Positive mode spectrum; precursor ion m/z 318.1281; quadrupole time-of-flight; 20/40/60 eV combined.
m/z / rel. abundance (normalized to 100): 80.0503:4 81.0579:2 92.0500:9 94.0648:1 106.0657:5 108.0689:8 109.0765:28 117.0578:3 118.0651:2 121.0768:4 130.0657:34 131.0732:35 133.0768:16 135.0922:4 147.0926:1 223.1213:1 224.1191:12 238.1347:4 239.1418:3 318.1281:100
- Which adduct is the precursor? [M+H]+
- Chemical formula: C16H19N3O2S
- Structure, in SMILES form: Cc1ccnc(N2CCN(S(C)(=O)=O)c3ccccc3C2)c1
